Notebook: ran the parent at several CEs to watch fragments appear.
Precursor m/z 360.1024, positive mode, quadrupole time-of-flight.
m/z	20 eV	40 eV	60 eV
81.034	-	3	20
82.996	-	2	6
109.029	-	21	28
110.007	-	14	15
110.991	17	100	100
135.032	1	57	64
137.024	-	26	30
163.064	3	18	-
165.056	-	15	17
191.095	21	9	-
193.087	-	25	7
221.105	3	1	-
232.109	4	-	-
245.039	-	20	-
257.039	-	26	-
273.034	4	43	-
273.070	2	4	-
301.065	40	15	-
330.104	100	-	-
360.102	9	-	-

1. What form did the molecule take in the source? [M+H]+
2. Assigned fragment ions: 110.991 C5H3OS+, 110.007 C5H4NS+
3. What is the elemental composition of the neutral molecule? C17H17N3O4S
4. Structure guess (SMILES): CCOc1ccc(-c2nonc2NC(=O)c2cccs2)cc1OCC
